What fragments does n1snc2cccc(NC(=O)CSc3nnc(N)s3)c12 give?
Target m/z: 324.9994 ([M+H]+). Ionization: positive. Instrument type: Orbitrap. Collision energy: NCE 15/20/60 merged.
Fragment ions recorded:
No. m/z int
1 43.0177 2
2 43.0289 7
3 55.0288 15
4 59.9901 3
5 70.0396 21
6 98.0345 37
7 173.9790 100
8 324.9994 11
